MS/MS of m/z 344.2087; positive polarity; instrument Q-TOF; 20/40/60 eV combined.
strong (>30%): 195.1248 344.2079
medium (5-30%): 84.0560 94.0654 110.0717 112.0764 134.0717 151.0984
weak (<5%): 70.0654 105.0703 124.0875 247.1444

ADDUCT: [M+H]+
NEUTRAL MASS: 343.2008
FRAGMENTS: 195.1248 C9H15N4O+, 151.0984 C7H11N4+, 112.0764 C6H10NO+, 110.0717 C5H8N3+, 84.0560 C3H6N3+
FORMULA: C18H25N5O2
GROUPS: amide; tertiary amine; benzene ring; morpholine
SMILES: Cc1n[nH]c(C2CN(C(C)C(=O)NCCc3ccccc3)CCO2)n1
